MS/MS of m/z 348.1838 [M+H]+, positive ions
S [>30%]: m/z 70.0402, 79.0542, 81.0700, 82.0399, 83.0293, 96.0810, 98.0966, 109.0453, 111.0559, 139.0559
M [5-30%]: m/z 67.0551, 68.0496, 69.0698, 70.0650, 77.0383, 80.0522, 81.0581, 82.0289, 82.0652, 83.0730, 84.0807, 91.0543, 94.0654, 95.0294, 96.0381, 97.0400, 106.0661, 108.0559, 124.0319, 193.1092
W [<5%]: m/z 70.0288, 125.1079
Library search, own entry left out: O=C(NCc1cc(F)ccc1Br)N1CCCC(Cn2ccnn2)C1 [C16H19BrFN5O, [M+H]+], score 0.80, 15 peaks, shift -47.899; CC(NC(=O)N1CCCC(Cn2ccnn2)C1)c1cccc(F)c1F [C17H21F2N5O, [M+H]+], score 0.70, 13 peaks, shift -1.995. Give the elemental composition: C17H22FN5O2. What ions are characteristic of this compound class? 109.0453 = fluorobenzyl, 91.0543 = benzyl/tropylium. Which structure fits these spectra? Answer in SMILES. C1CCC(Cn2ccnn2)CN1C(=O)NCc1cc(F)cc(OC)c1. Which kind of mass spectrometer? Bruker timsTOF Pro 2. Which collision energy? 60 eV. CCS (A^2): 181.4.
